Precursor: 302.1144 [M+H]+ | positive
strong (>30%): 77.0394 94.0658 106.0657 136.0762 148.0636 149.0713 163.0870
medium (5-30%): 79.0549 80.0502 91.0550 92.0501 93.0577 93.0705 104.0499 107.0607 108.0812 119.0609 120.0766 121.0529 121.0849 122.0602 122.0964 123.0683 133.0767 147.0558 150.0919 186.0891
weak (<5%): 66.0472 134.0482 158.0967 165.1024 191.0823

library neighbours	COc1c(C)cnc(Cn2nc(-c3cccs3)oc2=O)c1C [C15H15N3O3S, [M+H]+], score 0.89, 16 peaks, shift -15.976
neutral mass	301.1063
formula	C15H15N3O4
fragments	136.0762 C8H10NO+, 123.0683 C7H9NO+, 108.0812 C7H10N+, 106.0657 C7H8N+, 94.0658 C6H8N+
smiles	COc1c(C)cnc(Cn2nc(-c3ccco3)oc2=O)c1C
instrument	Bruker timsTOF Pro 2
collision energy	60 eV
ccs	169.7
